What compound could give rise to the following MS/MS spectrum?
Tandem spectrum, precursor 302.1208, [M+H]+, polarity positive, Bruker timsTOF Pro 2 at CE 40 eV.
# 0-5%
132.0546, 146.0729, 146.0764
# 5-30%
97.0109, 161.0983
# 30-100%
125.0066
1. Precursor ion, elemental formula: C17H20NO2S+
2. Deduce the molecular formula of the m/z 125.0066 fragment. C6H5OS+
3. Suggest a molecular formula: C17H19NO2S
4. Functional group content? amide, methoxy, benzene ring, thiophene
5. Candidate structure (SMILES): COc1ccc(C(NC(=O)c2ccc(C)s2)C2CC2)cc1
6. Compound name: N-[cyclopropyl(4-methoxyphenyl)methyl]-5-methylthiophene-2-carboxamide
